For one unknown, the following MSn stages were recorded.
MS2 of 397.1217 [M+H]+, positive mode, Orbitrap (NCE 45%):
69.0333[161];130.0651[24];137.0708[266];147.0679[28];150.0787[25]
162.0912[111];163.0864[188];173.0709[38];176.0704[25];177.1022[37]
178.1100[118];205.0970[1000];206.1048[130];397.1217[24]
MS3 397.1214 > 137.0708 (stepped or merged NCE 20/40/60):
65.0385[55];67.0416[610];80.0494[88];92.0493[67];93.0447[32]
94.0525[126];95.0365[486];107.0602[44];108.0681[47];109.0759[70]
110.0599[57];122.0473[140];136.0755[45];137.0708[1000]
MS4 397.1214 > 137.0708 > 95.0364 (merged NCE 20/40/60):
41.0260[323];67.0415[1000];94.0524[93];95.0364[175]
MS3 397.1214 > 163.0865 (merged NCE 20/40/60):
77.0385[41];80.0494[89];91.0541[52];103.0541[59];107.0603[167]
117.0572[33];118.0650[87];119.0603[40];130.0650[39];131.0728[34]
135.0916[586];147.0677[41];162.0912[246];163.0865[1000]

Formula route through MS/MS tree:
C21H21N2O4S+ -(C14H12O3S)-> C7H9N2O+ -(C2H4N)-> C5H5NO+
C21H21N2O4S+ -(C12H10O3S)-> C9H11N2O+
FORMULA	C21H20N2O4S
SMILES	COc1cc(NS(=O)(=O)c2ccc3ccccc3c2)ccc1N1CCCC1=O
